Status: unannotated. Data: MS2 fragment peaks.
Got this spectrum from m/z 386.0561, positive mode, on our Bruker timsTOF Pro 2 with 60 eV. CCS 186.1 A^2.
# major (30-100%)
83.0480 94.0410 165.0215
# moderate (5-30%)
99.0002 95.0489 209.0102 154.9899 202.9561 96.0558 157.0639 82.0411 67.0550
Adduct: [M+H]+
Formula: C15H16ClN3O5S
Smiles: O=C(O)c1ccc(S(=O)(=O)Nc2ccn(C3CCOCC3)n2)cc1Cl
Name: 2-chloro-4-{[1-(oxan-4-yl)-1H-pyrazol-3-yl]sulfamoyl}benzoic acid
